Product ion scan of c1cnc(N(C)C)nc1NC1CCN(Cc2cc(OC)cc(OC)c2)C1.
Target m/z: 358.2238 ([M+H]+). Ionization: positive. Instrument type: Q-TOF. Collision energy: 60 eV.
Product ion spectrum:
77.039 43
91.055 66
108.057 17
109.064 10
121.065 43
122.071 27
123.080 6
124.088 11
136.052 11
139.098 24
151.076 100
165.114 29
Ion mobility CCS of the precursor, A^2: 194.0
